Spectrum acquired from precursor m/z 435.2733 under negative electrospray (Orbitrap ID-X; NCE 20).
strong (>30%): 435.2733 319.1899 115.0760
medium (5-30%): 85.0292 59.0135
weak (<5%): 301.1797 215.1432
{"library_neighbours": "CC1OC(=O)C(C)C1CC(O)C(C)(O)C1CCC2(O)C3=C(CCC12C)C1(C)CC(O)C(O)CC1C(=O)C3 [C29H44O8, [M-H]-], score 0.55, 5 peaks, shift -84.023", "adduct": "[M-H]-", "formula": "C25H40O6", "precursor_ion": "C25H39O6-", "fragments": "319.1899 C19H27O4-, 115.0760 C6H11O2-, 59.0135 C2H3O2-", "diagnostic_ions": "59.0135 = acetate or sugar cross-ring ion", "class": "Medium-chain hydroxy acids and derivatives", "smiles": "CCC(C)(C)C(=O)OC1CC(C)C=C2C=CC(C)C(CCC(O)CC(O)CC(=O)O)C21", "name": "Simvastatin acid"}
